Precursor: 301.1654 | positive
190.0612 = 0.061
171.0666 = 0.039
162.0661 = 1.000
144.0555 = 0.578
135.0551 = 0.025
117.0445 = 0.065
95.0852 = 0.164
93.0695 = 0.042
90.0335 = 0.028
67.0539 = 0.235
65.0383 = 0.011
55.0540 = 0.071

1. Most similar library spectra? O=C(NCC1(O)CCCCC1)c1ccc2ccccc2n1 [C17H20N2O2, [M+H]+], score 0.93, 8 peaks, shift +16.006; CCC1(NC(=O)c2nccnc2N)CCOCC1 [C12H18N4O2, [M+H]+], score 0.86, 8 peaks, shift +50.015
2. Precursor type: [M+H]+
3. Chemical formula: C16H20N4O2
4. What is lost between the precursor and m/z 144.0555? C8H15NO2
5. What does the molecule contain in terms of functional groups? amide; alcohol; pyridine; pyrazole
6. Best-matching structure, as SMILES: O=C(NC1CCC(CO)CC1)c1ccc(-c2cn[nH]c2)cn1
7. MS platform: Orbitrap ID-X
8. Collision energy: NCE 60%
